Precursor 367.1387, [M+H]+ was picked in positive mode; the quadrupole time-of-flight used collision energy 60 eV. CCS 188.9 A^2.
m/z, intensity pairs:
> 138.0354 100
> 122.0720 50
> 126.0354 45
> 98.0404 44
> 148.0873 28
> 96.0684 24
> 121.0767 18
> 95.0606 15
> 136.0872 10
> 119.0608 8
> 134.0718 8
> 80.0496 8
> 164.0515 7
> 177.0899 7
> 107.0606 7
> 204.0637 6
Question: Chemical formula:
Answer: C17H17F3N4O2
Question: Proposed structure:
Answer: c1(NCc2cc(-c3cnn(C)c3C)no2)ccc(F)cc1OCC(F)F
